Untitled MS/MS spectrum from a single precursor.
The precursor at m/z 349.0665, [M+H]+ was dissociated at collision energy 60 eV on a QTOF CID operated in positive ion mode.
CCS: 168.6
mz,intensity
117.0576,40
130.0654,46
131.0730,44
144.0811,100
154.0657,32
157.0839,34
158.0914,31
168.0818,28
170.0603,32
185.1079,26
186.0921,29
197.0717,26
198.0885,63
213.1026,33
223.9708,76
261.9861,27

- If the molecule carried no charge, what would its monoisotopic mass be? 348.0586
- Parent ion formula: C15H18BrN4O+
- Annotate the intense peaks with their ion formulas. 223.9708 C9H7BrNO+, 170.0603 C11H8NO+, 154.0657 C11H8N+, 144.0811 C10H10N+
- m/z 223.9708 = C9H7BrNO+
- What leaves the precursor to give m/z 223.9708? C6H11N3
- Best-fit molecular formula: C15H17BrN4O
- Rings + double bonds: 9
- Functional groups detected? amide; benzene ring; aryl bromide
- Which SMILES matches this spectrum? CCn1nncc1C(=O)N1CCCc2ccc(Br)c(C)c21
